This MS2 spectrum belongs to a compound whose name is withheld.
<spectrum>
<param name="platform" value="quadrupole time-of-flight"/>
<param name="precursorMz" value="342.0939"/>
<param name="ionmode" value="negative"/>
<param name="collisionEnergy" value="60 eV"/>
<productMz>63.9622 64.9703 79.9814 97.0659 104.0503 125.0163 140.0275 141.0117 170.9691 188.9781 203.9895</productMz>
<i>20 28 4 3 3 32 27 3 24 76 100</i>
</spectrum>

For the [M-H]- case the neutral comes to 342.0939 + 1.0073 = 343.1012 Da.
Tolerance 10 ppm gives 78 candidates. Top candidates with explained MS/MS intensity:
C11H19F2N3O5S -0.5 ppm, 100%
C16H22ClNO3S +0.8 ppm, 100%
C15H22NO4PS +1.3 ppm, 100%
Equal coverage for C16H22ClNO3S and C11H19F2N3O5S in the MS/MS; the formula we report is C16H22ClNO3S (+0.8 ppm, RDBE 6).
Sub-formulas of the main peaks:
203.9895 C7H7ClNO2S-, loss of C9H14O
188.9781 C7H6ClO2S-, loss of C9H15NO
170.9691 C7H4ClOS-, loss of C9H17NO2
125.0163 C7H6Cl-, loss of C9H15NO3S
64.9703 HO2S-, loss of C16H20ClNO
Answer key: 5-chloro-2-methyl-N-({5-oxaspiro[3.5]nonan-8-yl}methyl)benzene-1-sulfonamide (C16H22ClNO3S); SMILES c1(S(=O)(=O)NCC2CCOC3(CCC3)C2)cc(Cl)ccc1C
